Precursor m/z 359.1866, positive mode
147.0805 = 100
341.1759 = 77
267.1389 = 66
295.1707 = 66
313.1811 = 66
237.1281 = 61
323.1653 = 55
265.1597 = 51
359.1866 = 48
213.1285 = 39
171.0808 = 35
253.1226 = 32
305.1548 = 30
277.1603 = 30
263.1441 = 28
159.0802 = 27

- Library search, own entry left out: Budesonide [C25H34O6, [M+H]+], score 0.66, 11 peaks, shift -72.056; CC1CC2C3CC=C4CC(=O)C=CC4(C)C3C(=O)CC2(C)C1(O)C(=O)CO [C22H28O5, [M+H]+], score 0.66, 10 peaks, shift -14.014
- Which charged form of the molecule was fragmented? [M+H]+
- Which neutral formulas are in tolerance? C12H20F2N10O (+1.0 ppm), C16H29F3O3S (+1.0 ppm), C13H28ClFN4O4 (+2.8 ppm), C21H26O5 (+3.6 ppm), C9H27ClN10OS (+4.1 ppm); 30 CHNOPSFCl formulas within 5 ppm
- Give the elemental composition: C21H26O5
- Name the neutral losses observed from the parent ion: H2O (water) to 341.1759
- Structural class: Lipids and lipid-like molecules > Steroids and steroid derivatives > Hydroxysteroids
- Structure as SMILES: O=C1C=CC2(C)C(=C1)CCC1C2C(=O)CC2(C)C1CCC2(O)C(=O)CO
- Compound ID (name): prednisone
- Instrument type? Orbitrap ID-X
- Collision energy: 15% (normalized)
